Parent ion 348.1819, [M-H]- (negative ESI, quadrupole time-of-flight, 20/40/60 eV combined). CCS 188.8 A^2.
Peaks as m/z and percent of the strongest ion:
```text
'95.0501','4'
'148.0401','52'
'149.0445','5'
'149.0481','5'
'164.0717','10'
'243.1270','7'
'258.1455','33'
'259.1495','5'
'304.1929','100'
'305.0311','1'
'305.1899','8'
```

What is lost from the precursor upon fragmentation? CO2 (carbon dioxide) to 304.1929. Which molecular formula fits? C19H27NO5. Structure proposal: C1(OCC)CC(NC(=O)c2c(C)coc2CC(=O)O)C12CCCCC2.
